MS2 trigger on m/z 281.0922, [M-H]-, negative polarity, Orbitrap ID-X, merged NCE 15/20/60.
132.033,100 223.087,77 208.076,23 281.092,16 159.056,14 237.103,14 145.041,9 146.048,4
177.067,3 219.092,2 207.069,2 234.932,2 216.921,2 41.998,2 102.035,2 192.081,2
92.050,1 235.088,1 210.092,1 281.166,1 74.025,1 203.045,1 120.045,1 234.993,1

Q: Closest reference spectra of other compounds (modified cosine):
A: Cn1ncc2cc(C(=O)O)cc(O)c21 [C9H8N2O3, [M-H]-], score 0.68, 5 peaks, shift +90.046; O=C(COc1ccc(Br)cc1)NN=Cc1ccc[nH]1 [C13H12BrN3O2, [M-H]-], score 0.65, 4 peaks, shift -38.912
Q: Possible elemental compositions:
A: C11H15ClN6O (-0.4 ppm), C13H18ClF3O (-1.2 ppm), C16H17ClF2 (+2.8 ppm), C8H15F5N2O3 (-2.9 ppm), C16H14N2O3 (-3.4 ppm); 17 CHNOPSFCl formulas within 5 ppm
Q: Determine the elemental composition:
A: C16H14N2O3
Q: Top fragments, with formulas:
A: 237.103 C15H13N2O-, 223.087 C14H11N2O-, 208.076 C14H10NO-, 177.067 C9H9N2O2-, 159.056 C9H7N2O-, 146.048 C8H6N2O-, 145.041 C8H5N2O-, 132.033 C7H4N2O-
Q: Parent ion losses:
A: CO2 (carbon dioxide) to 237.103
Q: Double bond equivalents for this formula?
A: 11
Q: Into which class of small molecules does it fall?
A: Organoheterocyclic compounds > Benzopyrazoles > Indazoles
Q: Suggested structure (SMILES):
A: O=C(O)COc1nn(Cc2ccccc2)c2ccccc12
Q: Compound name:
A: bendazac
